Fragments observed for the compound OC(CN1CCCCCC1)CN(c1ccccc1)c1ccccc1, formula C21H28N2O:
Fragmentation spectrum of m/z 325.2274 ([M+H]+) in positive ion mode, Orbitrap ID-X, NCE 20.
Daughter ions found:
over 30%: 156.1377 [C9H18NO+], 325.2271 [C21H29N2O+] | 5 to 30%: 112.1118 [C7H14N+], 182.0961 [C13H12N+]
